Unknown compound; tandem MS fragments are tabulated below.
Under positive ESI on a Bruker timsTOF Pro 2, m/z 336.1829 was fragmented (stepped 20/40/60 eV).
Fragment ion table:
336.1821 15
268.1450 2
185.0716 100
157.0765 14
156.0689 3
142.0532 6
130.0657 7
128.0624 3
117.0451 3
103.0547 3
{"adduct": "[M+H]+", "formula": "C19H21N5O", "rdbe": "12", "groups": "amide; benzene ring; piperidine; pyrazole", "smiles": "Cc1cnn(-c2ccc(C(=O)N3CCCC(n4cccn4)C3)cc2)c1", "name": "1-[4-(4-methyl-1H-pyrazol-1-yl)benzoyl]-3-(1H-pyrazol-1-yl)piperidine"}
